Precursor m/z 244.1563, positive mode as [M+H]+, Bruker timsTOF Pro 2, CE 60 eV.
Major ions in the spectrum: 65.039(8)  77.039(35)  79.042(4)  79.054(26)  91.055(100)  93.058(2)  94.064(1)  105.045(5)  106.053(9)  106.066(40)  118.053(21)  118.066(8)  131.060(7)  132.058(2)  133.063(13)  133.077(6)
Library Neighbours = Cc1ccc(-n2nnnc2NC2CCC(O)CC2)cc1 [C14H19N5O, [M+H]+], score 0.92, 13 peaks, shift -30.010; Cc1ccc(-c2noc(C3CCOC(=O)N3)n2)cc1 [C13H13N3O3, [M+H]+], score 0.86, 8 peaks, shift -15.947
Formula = C13H17N5
Fragments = 91.055 C7H7+, 79.054 C6H7+, 77.039 C6H5+, 65.039 C5H5+
Diagnostic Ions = 77.039 = phenyl
Smiles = Cc1ccc(-n2nnnc2NC2CCCC2)cc1
